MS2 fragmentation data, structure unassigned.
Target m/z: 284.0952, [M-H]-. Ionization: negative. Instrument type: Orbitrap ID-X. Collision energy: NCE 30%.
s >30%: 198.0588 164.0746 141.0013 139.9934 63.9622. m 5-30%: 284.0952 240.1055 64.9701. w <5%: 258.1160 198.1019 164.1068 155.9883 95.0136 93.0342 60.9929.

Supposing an [M-H]- ion, M works out to 284.0952 + 1.0073 = 285.1025 Da.
At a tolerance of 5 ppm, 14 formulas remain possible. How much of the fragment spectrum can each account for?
C7H20N5O3PS +0.1 ppm, 97%
C13H19NO4S -3.5 ppm, 99%
C11H13F2N5O2 -4.4 ppm, 40%
Taking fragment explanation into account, C13H19NO4S ranks highest (-3.5 ppm; RDBE 5).
Interpretation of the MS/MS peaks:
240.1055 C12H18NO2S-, loss of carbon dioxide (CO2)
198.0588 C9H12NO2S-, loss of C4H6O2
164.0746 C6H14NO2S-, loss of C7H4O2
141.0013 C6H5O2S-, loss of C7H13NO2
139.9934 C6H4O2S-, loss of C7H14NO2
64.9701 HO2S-, loss of C13H17NO2
63.9622 O2S-, loss of C13H18NO2
Fragment-to-structure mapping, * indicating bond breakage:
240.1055 *c1ccc(S(=O)(=O)N(CCC)CCC)cc1
164.0746 *S(=O)(=O)N(CCC)CCC
141.0013 *c1ccc(S(*)(=O)=O)cc1
139.9934 *c1ccc(S(*)(=O)=O)cc1
The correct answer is probenecid, C13H19NO4S, SMILES CCCN(CCC)S(=O)(=O)c1ccc(C(=O)O)cc1.
Class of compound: Benzene and substituted derivatives / Benzenesulfonamides
